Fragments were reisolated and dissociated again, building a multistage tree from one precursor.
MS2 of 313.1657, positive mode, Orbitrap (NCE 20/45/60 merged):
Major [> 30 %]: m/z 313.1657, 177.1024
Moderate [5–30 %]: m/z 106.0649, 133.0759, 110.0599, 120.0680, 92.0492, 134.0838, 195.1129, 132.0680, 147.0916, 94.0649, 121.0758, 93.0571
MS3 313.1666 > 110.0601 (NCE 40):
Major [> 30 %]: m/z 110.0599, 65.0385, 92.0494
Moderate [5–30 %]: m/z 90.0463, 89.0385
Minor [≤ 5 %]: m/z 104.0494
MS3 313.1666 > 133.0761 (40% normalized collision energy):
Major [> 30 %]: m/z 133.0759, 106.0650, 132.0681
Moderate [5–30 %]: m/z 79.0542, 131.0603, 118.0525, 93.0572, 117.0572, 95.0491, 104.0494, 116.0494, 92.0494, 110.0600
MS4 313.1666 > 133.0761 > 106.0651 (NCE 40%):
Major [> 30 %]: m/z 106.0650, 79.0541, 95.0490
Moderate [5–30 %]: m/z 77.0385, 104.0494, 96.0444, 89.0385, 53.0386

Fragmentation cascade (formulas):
C17H21N4O2+ -(C9H12N2O2)-> C8H9N2+ -(CHN)-> C7H8N+
By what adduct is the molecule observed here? [M+H]+. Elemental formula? C17H20N4O2. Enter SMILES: Cc1cccc(C(=O)NCc2cccc(N3CCOCC3)n2)n1.
